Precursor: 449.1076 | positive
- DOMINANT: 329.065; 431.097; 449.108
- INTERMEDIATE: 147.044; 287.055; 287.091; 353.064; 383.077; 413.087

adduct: [M+H-H2O]+
candidate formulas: C21H22O12 (-0.5 ppm), C17H30Cl2F2N2O2S2 (+3.2 ppm), C21H26Cl2F2O5 (-3.5 ppm); 195 CHNOPSFCl formulas within 5 ppm
formula: C21H22O12
class: Phenylpropanoids and polyketides > Tannins > Hydrolyzable tannins
smiles: COc1cc(C(=O)O)ccc1OC1OC(COC(=O)c2ccc(O)c(O)c2)C(O)C(O)C1O
instrument: Orbitrap ID-X
collision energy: NCE 20
